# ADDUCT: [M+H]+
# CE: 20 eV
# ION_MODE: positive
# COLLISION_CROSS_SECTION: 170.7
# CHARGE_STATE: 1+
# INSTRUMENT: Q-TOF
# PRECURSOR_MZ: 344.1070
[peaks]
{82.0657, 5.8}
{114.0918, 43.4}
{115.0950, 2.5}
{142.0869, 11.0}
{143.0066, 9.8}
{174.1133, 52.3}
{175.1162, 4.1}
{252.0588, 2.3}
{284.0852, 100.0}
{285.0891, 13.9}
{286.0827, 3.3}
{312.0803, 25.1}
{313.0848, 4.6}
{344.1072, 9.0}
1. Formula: C16H19ClFNO4
2. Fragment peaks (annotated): 284.0852 C14H16ClFNO2+; 174.1133 C8H16NO3+; 114.0918 C6H12NO+
3. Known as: methyl 1-[2-(2-chloro-6-fluorophenyl)acetyl]-4-methoxypiperidine-2-carboxylate
4. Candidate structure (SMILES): COC(=O)C1CC(OC)CCN1C(=O)Cc1c(F)cccc1Cl
